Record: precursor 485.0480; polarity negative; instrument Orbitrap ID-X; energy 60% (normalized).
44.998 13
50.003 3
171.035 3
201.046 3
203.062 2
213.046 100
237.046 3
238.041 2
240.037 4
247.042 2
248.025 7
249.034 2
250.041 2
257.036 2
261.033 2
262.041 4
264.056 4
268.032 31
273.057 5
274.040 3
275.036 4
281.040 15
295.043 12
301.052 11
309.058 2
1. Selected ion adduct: [M+HCOO]-
2. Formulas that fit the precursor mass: C18H12ClF3N4O4 (-0.3 ppm), C19H18FO7PS (+0.7 ppm), C16H15Cl2FN8S (-0.8 ppm), C21H20Cl2FO3P (-3.0 ppm), C19H15F3N2O3S2 (+4.9 ppm); 187 CHNOPSFCl formulas within 5 ppm
3. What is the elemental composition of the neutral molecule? C18H12ClF3N4O4
4. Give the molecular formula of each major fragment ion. 44.998 CHO2-
5. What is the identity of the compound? Delafloxacin
6. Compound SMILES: C1C(O)CN1c1c(F)cc2c(=O)c(C(=O)O)cn(-c3nc(N)c(F)cc3F)c2c1Cl
